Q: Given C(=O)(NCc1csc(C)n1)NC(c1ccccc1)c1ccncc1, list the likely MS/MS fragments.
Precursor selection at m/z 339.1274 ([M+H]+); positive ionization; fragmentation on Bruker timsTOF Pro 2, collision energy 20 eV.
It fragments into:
(112.0216 47.7%) <C5H6NS+>, (129.0485 100.0%) <C5H9N2S+>, (155.0280 8.2%) <C6H7N2OS+>, (168.0816 81.5%) <C12H10N+>, (185.1075 9.8%) <C12H13N2+>, (211.0868 26.8%) <C13H11N2O+>, (339.1288 17.0%) <C18H19N4OS+>
